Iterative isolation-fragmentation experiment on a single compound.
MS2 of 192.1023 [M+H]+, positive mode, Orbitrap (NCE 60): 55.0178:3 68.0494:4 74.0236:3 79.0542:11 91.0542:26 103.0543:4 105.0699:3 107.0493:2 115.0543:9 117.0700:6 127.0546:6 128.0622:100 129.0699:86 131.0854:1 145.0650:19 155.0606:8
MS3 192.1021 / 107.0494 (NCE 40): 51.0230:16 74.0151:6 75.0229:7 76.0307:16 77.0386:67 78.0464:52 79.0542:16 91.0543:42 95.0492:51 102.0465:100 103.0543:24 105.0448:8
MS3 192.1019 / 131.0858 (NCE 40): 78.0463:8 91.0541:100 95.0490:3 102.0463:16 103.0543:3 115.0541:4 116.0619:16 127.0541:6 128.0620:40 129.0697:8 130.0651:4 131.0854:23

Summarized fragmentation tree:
C11H14NO2+, minus CH3NO2 gives C10H11+
Formula: C11H13NO2
Smiles: O=C(O)C1CCC(c2ccccc2)N1
Name: (2R,5R)-5-Phenylpyrrolidine-2-carboxylic acid
